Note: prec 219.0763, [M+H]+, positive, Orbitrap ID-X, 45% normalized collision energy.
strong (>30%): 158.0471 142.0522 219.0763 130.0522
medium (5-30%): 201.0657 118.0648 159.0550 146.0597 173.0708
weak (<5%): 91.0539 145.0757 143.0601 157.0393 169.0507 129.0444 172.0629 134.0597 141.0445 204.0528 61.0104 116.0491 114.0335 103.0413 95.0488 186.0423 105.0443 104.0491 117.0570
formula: C11H10N2O3
fragments: 158.0471 C9H6N2O+, 142.0522 C9H6N2+, 130.0522 C8H6N2+
rdbe: 8
smiles: c1(OC)ccc(-n2ccc(C(=O)O)n2)cc1
name: 1-(4-methoxyphenyl)-1H-pyrazole-3-carboxylic acid
